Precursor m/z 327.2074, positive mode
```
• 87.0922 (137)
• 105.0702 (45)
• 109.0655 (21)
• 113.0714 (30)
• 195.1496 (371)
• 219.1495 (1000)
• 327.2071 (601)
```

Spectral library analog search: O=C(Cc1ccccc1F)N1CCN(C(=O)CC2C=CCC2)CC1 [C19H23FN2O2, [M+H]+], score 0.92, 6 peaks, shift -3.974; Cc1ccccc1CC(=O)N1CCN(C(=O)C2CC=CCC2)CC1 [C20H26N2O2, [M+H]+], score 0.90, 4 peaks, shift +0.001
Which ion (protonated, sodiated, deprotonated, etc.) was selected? [M+H]+
Give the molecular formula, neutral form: C20H26N2O2
Assign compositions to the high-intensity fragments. 219.1495 C13H19N2O+; 195.1496 C11H19N2O+; 87.0922 C4H11N2+
Q: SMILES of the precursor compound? C1=CC(CC(=O)N2CCN(C(=O)Cc3ccc(C)cc3)CC2)CC1
Instrument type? Bruker timsTOF Pro 2
CE: 20 eV
Collision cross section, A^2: 183.4
